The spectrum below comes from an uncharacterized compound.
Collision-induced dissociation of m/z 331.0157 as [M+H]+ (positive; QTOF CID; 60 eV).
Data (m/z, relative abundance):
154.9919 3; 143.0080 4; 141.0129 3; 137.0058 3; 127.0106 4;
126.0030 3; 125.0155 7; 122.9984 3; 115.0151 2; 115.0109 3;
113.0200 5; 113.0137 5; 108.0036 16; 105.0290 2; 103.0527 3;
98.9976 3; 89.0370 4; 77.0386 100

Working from [M+H]+: M = 331.0157 - 1.0073 = 330.0084 Da.
117 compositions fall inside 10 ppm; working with C12H11ClN2O5S (+2.1 ppm; RDBE 8).
My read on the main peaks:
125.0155 C7H6Cl+, loss of C5H6N2O5S; chlorobenzyl
89.0370 C7H5+, loss of C5H7ClN2O5S
77.0386 C6H5+, loss of C6H7ClN2O5S; phenyl
Fragment-to-structure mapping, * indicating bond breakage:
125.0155 *c1cc(*)c(C)c(Cl)c1
Compound: o1ncc(NS(=O)(=O)c2cc(Cl)c(C)c(C(=O)O)c2)c1C; Formula: C12H11ClN2O5S
